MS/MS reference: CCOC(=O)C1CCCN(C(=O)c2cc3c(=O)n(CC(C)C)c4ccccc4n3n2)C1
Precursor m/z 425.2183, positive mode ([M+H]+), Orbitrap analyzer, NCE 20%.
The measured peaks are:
strong (>30%): 425.2174 [C23H29N4O4+]
medium (5-30%): 268.1078 [C15H14N3O2+] 286.1182 379.1756 [C21H23N4O3+]
